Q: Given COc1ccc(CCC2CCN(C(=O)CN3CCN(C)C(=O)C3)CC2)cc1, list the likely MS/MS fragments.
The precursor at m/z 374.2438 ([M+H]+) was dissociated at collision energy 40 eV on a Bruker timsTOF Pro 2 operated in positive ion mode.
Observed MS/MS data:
strong (>30%): 99.0922 127.0872
medium (5-30%): 120.0447 121.0651 180.1019 218.1540 232.1699 303.2079
weak (<5%): 220.1699
